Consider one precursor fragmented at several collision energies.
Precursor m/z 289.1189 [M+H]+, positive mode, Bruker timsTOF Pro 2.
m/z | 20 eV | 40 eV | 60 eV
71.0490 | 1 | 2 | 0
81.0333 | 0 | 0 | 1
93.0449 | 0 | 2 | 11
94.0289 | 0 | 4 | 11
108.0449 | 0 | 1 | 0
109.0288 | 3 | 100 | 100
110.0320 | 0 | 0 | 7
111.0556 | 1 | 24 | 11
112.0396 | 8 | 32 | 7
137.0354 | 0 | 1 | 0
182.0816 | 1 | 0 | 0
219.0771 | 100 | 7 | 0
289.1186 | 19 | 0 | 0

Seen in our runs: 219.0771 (C11H11N2O3+) tops the low-energy scan, 109.0288 (C6H5O2+) tops the high-energy scan.
Determine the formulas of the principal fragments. 219.0771 C11H11N2O3+, 112.0396 C5H6NO2+, 111.0556 C5H7N2O+, 109.0288 C6H5O2+, 94.0289 C5H4NO+, 93.0449 C5H5N2+
Provide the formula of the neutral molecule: C15H16N2O4
Structure, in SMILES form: Cc1occc1C(=O)Nc1ccnc(OC2CCOC2)c1
